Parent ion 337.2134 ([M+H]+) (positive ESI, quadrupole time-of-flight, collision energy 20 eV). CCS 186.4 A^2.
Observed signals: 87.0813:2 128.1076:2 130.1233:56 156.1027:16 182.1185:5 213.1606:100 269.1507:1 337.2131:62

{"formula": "C18H28N2O4", "smiles": "CCC1(C)CN(C(=O)NCC(C)Oc2ccc(OC)cc2)CCO1"}
